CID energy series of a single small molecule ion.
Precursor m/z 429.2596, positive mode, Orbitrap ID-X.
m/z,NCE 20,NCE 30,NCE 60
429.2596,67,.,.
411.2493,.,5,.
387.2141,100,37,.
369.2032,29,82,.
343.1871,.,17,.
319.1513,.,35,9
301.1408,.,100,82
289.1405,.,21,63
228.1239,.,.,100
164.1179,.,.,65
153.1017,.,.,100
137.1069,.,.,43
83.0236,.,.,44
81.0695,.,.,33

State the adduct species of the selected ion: [M+H]+. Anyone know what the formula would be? C22H32N6O3. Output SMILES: CCc1cc(CC)n(-c2nc3c(c(=O)n(CC(=O)C(C)(C)C)c(=O)n3C)n2C(C)C)n1. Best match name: 8-(3,5-Diethylpyrazolyl)-1-(3,3-dimethyl-2-oxobutyl)-3-methyl-7-(methylethyl)-1,3,7-trihydropurine-2,6-dione.
